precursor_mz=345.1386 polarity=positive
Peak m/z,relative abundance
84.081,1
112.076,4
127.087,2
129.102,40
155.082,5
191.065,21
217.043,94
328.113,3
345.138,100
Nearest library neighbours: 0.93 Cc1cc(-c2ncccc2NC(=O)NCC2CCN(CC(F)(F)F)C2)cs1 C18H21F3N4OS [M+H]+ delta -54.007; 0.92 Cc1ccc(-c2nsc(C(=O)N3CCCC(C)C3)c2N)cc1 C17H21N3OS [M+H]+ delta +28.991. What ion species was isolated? [M+H]+. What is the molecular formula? C17H20N4O2S. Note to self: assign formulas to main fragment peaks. 217.043 C11H9N2OS+, 191.065 C10H11N2S+, 129.102 C6H13N2O+. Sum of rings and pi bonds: 10. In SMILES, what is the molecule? Cc1cc(-c2ncccc2NC(=O)N2CCCC(C(N)=O)C2)cs1. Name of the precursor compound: N1-[2-(5-methylthiophen-3-yl)pyridin-3-yl]piperidine-1,3-dicarboxamide. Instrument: Bruker timsTOF Pro 2. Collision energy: 20 eV. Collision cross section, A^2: 179.1.
